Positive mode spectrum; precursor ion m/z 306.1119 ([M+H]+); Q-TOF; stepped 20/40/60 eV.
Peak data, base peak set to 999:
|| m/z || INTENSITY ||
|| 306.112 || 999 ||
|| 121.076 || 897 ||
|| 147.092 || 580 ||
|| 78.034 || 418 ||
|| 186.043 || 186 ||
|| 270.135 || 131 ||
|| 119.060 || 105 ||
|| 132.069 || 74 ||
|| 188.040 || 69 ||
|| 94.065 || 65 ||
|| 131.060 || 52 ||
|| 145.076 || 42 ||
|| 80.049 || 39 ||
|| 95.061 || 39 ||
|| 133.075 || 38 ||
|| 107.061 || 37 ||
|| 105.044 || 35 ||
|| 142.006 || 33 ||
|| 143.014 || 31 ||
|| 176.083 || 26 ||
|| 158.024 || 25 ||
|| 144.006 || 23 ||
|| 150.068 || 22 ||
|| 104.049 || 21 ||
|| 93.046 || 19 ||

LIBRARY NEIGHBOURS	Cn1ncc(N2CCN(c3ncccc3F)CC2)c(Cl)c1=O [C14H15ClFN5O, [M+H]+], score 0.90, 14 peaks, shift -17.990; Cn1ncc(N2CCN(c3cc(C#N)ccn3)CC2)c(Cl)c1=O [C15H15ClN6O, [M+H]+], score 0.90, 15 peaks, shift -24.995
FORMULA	C14H16ClN5O
NEUTRAL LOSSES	ClH (hydrogen chloride) to 270.135
GROUPS	pyridine; piperazine; aryl chloride
SMILES	Cn1ncc(N2CCN(c3ccccn3)CC2)c(Cl)c1=O
NAME	4-chloro-2-methyl-5-[4-(pyridin-2-yl)piperazin-1-yl]-2,3-dihydropyridazin-3-one
